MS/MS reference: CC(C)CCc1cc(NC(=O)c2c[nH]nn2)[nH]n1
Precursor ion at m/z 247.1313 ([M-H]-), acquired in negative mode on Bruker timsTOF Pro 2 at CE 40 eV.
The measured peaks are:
105.0323=3; 107.0478=12; 121.0277=48; 134.0360=4 (C6H4N3O-); 162.1037=10 (C9H12N3-); 164.1192=29 (C9H14N3-); 177.1154=4; 178.0988=100 (C9H12N3O-)
Ion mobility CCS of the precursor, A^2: 174.8
